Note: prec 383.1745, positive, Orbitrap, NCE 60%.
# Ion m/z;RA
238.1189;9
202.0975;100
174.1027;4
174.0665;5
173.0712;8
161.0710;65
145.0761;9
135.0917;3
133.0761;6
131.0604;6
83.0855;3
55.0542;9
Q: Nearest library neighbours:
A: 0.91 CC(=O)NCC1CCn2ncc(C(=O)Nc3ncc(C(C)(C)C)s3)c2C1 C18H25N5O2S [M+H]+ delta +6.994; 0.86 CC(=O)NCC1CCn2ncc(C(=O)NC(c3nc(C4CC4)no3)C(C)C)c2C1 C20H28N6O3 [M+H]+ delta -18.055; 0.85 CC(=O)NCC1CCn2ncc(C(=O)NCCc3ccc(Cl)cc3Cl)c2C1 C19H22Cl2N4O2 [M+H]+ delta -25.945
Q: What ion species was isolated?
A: [M+H]+
Q: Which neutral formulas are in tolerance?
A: C15H28F2N4OS2 (-0.1 ppm), C17H26N4O4S (-0.7 ppm), C16H24FN6O2P (-2.7 ppm); 46 CHNOPSFCl formulas within 5 ppm
Q: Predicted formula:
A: C17H26N4O4S
Q: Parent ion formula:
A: C17H27N4O4S+
Q: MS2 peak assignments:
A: 202.0975 C11H12N3O+; 161.0710 C9H9N2O+; 145.0761 C9H9N2+
Q: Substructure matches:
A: amide; sulfonamide; pyrazole
Q: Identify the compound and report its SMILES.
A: CC(=O)NCC1CCn2ncc(C(=O)NS(=O)(=O)C3CCCCC3)c2C1
